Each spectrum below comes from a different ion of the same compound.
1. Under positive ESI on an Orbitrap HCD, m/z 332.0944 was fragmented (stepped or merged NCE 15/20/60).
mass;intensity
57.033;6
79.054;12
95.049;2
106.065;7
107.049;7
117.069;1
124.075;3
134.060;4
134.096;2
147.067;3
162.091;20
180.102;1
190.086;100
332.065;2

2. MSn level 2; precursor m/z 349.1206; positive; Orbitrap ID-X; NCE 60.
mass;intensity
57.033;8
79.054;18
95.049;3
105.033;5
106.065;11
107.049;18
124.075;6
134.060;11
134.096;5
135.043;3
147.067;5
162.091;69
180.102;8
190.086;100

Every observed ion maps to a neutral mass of 331.0871 from 332.0944 as [M+H]+; 331.0868 from 349.1206 as [M+NH4]+.
Question: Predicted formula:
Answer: C17H17NO4S
Question: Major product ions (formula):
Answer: from the [M+H]+ precursor, 190.086 C11H12NO2+; 162.091 C10H12NO+; 107.049 C7H7O+; 106.065 C7H8N+; 57.033 C3H5O+
Question: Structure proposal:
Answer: CCC(=O)Nc1cc(C(=O)OCC(=O)c2cccs2)ccc1C
